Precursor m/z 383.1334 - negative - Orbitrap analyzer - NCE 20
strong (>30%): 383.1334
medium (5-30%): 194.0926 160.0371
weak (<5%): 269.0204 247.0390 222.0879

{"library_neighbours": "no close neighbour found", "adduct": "[M-H]-", "formula": "C17H19F3N4O3", "smiles": "CN1C(=O)NC2(CCN(CC(=O)Nc3ccccc3C(F)(F)F)CC2)C1=O"}
